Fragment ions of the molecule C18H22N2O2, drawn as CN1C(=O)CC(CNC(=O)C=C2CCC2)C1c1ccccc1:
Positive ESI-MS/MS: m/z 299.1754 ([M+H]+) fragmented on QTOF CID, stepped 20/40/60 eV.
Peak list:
299.175:7[C18H23N2O2+] 205.134:66[C12H17N2O+] 188.107:3[C12H14NO+] 176.107:28[C11H14NO+] 174.092:6[C11H12NO+] 131.086:2[C10H11+] 117.070:4[C9H9+] 95.049:100[C6H7O+] 91.054:13[C7H7+] 67.054:2[C5H7+] 67.018:19[C4H3O+]
CCS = 174.1
